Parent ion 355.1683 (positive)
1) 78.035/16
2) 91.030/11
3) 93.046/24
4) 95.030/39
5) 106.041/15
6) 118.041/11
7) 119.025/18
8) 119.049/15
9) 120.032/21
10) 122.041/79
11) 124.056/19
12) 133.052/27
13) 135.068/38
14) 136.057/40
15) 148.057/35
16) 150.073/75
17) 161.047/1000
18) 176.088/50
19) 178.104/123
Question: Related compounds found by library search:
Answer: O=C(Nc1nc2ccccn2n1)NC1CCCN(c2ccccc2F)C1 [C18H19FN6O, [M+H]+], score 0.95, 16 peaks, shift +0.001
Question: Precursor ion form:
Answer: [M+H]+
Question: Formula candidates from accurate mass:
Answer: C15H28F2N2OS2 (-0.2 ppm), C18H19FN6O (+1.7 ppm), C12H23F5N2O4 (+9.1 ppm); 61 CHNOPSFCl formulas within 10 ppm
Question: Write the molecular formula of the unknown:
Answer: C18H19FN6O
Question: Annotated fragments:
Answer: 178.104 C11H13FN+; 161.047 C7H5N4O+; 122.041 C7H5FN+
Question: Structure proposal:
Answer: O=C(Nc1nc2ccccn2n1)NC1CCCN(c2cccc(F)c2)C1
Question: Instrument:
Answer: Bruker timsTOF Pro 2
Question: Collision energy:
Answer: 60 eV
Question: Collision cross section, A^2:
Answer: 184.9
